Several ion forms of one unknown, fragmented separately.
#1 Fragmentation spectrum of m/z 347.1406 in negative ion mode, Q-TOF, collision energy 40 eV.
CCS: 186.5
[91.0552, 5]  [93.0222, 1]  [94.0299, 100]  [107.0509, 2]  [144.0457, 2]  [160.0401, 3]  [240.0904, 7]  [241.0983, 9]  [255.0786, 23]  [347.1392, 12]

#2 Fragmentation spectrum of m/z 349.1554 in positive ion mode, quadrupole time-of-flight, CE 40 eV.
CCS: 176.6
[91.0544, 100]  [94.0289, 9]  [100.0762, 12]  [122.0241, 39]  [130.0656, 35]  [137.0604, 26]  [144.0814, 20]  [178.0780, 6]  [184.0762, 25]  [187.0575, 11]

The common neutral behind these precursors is 348.1479 from 347.1406 as [M-H]-; 348.1481 from 349.1554 as [M+H]+.
- Top-ranked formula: C21H20N2O3
- Give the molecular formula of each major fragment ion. from the [M+H]+ precursor, 178.0780 C14H10+, 130.0656 C9H8N+, 122.0241 C6H4NO2+, 94.0289 C5H4NO+, 91.0544 C7H7+
- SMILES: c1cc(CNC(=O)c2cc[nH]c(=O)c2)cc(COCc2ccccc2)c1
